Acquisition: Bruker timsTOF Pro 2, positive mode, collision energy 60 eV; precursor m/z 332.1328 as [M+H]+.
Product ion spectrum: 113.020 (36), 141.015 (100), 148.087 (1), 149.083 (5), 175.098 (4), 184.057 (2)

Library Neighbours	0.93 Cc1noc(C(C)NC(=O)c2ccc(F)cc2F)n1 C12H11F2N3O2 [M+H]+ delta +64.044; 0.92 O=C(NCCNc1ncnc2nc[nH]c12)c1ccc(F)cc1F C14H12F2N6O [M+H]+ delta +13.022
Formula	C16H15F2N5O
Precursor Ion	C16H16F2N5O+
Rdbe	11
Smiles	c1(C#N)c(NCCNC(=O)c2ccc(F)cc2F)nnc(C)c1C
Name	N-{2-[(4-cyano-5,6-dimethylpyridazin-3-yl)amino]ethyl}-2,4-difluorobenzamide
